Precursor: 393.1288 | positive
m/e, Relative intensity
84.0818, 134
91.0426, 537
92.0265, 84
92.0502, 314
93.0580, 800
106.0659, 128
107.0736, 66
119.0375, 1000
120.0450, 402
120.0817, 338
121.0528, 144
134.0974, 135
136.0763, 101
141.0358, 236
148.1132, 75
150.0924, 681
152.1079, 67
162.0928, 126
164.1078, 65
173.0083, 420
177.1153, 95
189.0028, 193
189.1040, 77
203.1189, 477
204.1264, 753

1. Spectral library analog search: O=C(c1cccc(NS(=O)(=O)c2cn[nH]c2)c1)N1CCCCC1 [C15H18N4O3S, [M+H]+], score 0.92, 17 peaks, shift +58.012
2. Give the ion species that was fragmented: [M+H]+
3. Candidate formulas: C19H21FN2O4S (+2.3 ppm), C19H24ClF3OS (+6.8 ppm), C13H26FO10P (-8.3 ppm); 160 CHNOPSFCl formulas within 10 ppm
4. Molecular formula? C19H21FN2O4S
5. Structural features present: amide; methoxy; aniline nitrogen; sulfonamide; benzene ring; piperidine; aryl fluoride
6. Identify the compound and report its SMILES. COc1ccc(S(=O)(=O)Nc2cccc(C(=O)N3CCCCC3)c2)c(F)c1
7. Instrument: Bruker timsTOF Pro 2
8. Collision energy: 60 eV
9. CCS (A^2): 191.3
